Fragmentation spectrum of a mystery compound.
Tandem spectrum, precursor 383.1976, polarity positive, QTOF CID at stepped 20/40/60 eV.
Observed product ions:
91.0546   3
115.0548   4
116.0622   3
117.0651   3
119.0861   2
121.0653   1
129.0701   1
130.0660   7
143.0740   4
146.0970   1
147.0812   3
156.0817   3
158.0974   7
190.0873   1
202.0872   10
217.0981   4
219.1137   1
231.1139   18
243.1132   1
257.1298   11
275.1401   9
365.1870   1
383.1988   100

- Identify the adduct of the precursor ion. [M+H]+
- what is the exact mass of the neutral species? 382.1893
- Composition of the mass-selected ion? C22H27N2O4+
- Note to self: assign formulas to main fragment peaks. 257.1298 C15H17N2O2+, 231.1139 C13H15N2O2+, 202.0872 C12H12NO2+
- m/z 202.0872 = C12H12NO2+
- Loss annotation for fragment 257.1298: C7H10O2
- Substructure-indicative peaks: 91.0546 = benzyl/tropylium
- Suggest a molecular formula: C22H26N2O4
- Unsaturation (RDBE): 11
- What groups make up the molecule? alcohol, tertiary amine, carbamate, benzene ring
- Proposed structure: Cc1ccccc1OCC(O)CN1CCc2c(cccc2N2CCOC2=O)C1
